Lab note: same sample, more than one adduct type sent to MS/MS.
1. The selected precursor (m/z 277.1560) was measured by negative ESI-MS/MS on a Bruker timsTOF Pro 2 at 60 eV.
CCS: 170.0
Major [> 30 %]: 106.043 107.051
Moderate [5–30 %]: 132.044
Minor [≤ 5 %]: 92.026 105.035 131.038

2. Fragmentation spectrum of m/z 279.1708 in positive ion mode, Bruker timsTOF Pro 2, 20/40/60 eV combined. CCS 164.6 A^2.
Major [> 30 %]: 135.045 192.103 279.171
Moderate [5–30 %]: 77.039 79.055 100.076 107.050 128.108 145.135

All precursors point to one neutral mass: 278.1633 from 277.1560 as [M-H]-, 278.1635 from 279.1708 as [M+H]+.
FORMULA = C15H22N2O3
FRAGMENTS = from the [M+H]+ precursor, 192.103 C11H14NO2+; 135.045 C8H7O2+; 107.050 C7H7O+; 79.055 C6H7+; 77.039 C6H5+
SMILES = C(CNC(=O)c1cccc(C)c1O)CN1CCOCC1
